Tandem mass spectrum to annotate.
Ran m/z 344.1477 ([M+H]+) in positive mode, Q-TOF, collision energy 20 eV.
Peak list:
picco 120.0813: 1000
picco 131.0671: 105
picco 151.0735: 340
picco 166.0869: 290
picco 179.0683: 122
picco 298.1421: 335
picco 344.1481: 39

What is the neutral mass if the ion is [M+H]+? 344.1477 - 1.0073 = 343.1404 Da.
Mass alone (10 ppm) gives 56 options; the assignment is C17H20F3NO3, error +2.6 ppm, RDBE 7.
Diagnostic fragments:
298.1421 C16H19F3NO+, loss of formic acid (or H2O + CO) (CH2O2)
179.0683 C8H10F3O+, loss of C9H11NO2
151.0735 C7H10F3+, loss of C10H11NO3
131.0671 C7H9F2+, loss of C10H12FNO3
120.0813 C8H10N+, loss of C9H11F3O3; phenylalanine immonium
Fragment-to-structure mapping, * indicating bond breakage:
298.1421 *C(Cc1ccccc1)NC(=O)C1CCCCC1C(F)(F)F
179.0683 *C(=O)C1CCCCC1C(F)(F)F
151.0735 *C1CCCCC1C(F)(F)F
120.0813 *NC(*)Cc1ccccc1
With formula C17H20F3NO3, the structure that explains the spectrum is O=C(O)C(Cc1ccccc1)NC(=O)C1CCCCC1C(F)(F)F.
